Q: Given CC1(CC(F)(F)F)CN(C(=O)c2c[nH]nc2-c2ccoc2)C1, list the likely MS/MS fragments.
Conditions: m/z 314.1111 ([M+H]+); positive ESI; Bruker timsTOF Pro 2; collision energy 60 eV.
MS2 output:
77.0389:4 78.0341:35[C5H4N+] 94.0287:4[C5H4NO+] 97.0456:2 105.0338:6 105.0452:36[C6H5N2+] 106.0290:38 118.0290:5[C7H4NO+] 133.0399:100[C7H5N2O+] 134.0239:46 154.0835:2[C6H11F3N+] 161.0346:57[C8H5N2O2+]
Collision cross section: 166.2
